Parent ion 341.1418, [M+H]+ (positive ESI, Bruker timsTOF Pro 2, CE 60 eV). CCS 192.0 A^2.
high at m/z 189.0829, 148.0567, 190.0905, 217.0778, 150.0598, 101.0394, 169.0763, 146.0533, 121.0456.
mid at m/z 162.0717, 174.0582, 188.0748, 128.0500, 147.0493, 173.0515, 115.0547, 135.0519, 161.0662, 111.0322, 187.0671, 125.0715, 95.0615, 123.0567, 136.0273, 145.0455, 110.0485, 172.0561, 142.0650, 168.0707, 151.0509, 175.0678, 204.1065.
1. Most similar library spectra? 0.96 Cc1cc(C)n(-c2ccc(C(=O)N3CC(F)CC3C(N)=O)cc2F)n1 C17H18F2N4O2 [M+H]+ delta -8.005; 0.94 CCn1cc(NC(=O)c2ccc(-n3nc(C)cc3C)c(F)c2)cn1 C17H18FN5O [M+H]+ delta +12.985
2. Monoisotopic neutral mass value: 340.1336
3. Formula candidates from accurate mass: C7H20ClF3N8O2 (-1.4 ppm), C18H17FN4O2 (+2.9 ppm), C15H23F3O3S (+7.4 ppm); 59 CHNOPSFCl formulas within 10 ppm
4. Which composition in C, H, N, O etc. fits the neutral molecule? C18H17FN4O2
5. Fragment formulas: 217.0778 C12H10FN2O+, 190.0905 C11H11FN2+, 189.0829 C11H10FN2+, 174.0582 C10H7FN2+, 169.0763 C11H9N2+
6. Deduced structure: COc1ccncc1NC(=O)c1ccc(-n2nc(C)cc2C)c(F)c1
